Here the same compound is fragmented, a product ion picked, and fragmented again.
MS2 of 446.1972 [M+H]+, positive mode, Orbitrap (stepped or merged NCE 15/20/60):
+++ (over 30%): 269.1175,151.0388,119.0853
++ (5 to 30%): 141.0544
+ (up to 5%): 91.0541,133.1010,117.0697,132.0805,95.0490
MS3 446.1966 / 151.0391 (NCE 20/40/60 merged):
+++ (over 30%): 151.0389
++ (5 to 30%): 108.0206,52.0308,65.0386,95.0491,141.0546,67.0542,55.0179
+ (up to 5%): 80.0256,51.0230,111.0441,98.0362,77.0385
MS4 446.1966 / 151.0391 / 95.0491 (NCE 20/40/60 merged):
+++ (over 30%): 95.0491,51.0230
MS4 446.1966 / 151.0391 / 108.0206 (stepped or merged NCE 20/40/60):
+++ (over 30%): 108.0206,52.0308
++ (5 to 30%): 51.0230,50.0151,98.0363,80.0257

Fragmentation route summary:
C27H28NO5+, minus C19H21NO2 gives C8H7O3+, minus C2O2 gives C6H7O+
C27H28NO5+, minus C19H21NO2 gives C8H7O3+, minus C2H3O gives C6H4O2+
1. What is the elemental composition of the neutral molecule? C27H27NO5
2. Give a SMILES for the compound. COc1ccc(C(=O)NC2(C(=O)O)Cc3ccccc3C2)cc1OCCc1cccc(C)c1
